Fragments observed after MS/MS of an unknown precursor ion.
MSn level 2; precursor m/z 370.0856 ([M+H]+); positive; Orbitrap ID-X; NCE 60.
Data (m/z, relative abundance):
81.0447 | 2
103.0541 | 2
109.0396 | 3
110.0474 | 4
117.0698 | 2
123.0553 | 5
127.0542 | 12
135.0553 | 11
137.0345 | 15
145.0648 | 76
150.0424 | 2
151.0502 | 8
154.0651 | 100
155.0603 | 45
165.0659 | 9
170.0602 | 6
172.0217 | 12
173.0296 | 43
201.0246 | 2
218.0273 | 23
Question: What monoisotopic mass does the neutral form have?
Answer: 369.0783
Question: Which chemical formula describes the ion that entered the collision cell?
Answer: C18H16N3O4S+
Question: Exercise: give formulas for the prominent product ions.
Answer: 218.0273 C11H8NO2S+, 173.0296 C10H7NS+, 172.0217 C10H6NS+, 165.0659 C8H9N2O2+, 154.0651 C11H8N+, 137.0345 C6H5N2O2+, 135.0553 C7H7N2O+, 127.0542 C10H7+
Question: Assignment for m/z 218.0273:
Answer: C11H8NO2S+
Question: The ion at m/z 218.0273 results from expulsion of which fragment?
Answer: C7H8N2O2
Question: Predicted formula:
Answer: C18H15N3O4S
Question: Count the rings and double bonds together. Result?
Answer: 13
Question: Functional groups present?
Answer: amide; methoxy; aniline nitrogen; sulfonamide; benzene ring; pyridine
Question: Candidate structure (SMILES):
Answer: COc1ncccc1NC(=O)CN1c2cccc3cccc(c23)S1(=O)=O
